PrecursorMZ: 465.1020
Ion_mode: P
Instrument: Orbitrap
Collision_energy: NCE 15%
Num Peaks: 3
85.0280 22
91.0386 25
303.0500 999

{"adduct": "[M+H]+", "neutral_mass": "464.0955", "formula": "C21H20O12", "neutral_losses": "C6H10O5 (an anhydrohexose) to 303.0500", "np_class": "Shikimates and Phenylpropanoids > Flavonoids", "smiles": "O=c1c(OC2OC(CO)C(O)C(O)C2O)c(-c2ccc(O)c(O)c2)oc2cc(O)cc(O)c12", "reported_from": "Hypericum perforatum, Malus pumila and 1008 more"}
